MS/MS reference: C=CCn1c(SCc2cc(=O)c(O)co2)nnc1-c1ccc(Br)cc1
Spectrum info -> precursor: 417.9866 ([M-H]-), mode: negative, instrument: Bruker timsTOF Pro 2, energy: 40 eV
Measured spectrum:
{"mass": [78.919, 123.008, 125.024, 179.945, 221.968, 224.924, 252.931, 253.939, 254.938, 293.971], "i": [0.19, 0.02, 0.02, 0.03, 0.19, 0.23, 0.87, 1.00, 0.04, 0.26]}
Collision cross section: 188.8
